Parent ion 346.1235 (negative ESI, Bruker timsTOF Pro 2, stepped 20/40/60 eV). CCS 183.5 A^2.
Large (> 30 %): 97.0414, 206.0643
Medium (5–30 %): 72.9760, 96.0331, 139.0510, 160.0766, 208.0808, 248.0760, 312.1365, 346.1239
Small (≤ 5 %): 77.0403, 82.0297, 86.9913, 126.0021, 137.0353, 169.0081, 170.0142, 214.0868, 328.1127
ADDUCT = [M-H]-
FORMULA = C17H21N3O3S
SMILES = CCC(NC(=O)CSCC(=O)Nc1cc(C)on1)c1ccccc1
